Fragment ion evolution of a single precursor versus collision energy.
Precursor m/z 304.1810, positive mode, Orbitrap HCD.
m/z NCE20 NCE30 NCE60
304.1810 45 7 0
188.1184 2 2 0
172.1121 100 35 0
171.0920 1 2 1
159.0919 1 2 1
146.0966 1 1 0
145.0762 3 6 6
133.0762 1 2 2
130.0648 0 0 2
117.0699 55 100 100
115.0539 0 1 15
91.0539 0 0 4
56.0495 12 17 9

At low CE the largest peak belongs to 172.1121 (C12H14N+); by high CE, 117.0699 (C9H9+) is largest.
Q: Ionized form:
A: [M+H]+
Q: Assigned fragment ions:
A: 172.1121 C12H14N+, 117.0699 C9H9+, 115.0539 C9H7+, 56.0495 C3H6N+
Q: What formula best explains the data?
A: C20H21N3
Q: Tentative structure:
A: Cc1nc2ccccc2n1C1CN(C2Cc3ccccc3C2)C1
